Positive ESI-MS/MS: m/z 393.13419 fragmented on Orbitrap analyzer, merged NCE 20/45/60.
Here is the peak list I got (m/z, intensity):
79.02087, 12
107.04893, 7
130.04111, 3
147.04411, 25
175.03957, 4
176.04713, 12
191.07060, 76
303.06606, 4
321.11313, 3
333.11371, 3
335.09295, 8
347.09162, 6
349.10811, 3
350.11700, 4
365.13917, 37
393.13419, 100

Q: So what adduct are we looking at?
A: [M+H-H2O]+
Q: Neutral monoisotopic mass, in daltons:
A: 410.1366
Q: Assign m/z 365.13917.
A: C22H21O5+
Q: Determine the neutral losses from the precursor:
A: CO (carbon monoxide) to 365.13917
Q: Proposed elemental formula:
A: C23H22O7
Q: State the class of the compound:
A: Phenylpropanoids and polyketides > Isoflavonoids > Rotenoids
Q: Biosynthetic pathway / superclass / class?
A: Shikimates and Phenylpropanoids; Isoflavonoids
Q: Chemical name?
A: Sarcolobine
Q: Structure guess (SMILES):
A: COc1cc2c(cc1OC)C1(O)C(=O)c3ccc4c(c3OC1CO2)C1C(O4)C1(C)C
